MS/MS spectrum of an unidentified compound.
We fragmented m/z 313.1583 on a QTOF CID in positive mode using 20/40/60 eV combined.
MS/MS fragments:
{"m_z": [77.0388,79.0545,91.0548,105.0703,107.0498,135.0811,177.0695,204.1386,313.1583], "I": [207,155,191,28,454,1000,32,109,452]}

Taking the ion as [M+H]+, the neutral mass is 313.1583 - 1.0073 = 312.1510 Da.
With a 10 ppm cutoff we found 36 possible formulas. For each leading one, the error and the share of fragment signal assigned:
C13H18F2N6O 0.0 ppm, 100%
C15H24N2O3S +0.8 ppm, 100%
C13H21FN6S -7.1 ppm, 100%
Fragment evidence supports C15H24N2O3S and C13H18F2N6O equally; accepted formula C15H24N2O3S at +0.8 ppm with RDBE 5.
Annotated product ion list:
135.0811 C9H11O+, loss of C6H14N2O2S
107.0498 C7H7O+, loss of C8H18N2O2S
91.0548 C7H7+, loss of C8H18N2O3S; benzyl/tropylium
79.0545 C6H7+, loss of C9H18N2O3S
77.0388 C6H5+, loss of C9H20N2O3S; phenyl
In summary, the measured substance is CCNS(=O)(=O)C1CCN(Cc2cccc(OCC)c2)C1, of composition C15H24N2O3S.
